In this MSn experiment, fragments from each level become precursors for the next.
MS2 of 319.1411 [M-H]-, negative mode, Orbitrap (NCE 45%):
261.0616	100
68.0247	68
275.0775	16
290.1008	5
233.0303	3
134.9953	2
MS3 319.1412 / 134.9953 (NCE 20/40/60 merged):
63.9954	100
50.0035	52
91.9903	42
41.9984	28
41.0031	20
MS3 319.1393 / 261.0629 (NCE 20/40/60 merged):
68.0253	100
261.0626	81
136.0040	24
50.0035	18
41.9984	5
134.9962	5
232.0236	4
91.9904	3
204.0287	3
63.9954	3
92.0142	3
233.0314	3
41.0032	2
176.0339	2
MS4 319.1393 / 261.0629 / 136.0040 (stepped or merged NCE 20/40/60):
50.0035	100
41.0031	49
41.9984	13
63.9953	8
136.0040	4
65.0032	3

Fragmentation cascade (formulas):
C15H19N4O4-, minus C4H10 gives C11H9N4O4-
Q: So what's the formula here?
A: C15H20N4O4
Q: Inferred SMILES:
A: CCOc1cc(C(=O)Nn2cnnc2)cc(OCC)c1OCC
Q: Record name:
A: 3,4,5-triethoxy-N-(4H-1,2,4-triazol-4-yl)benzamide
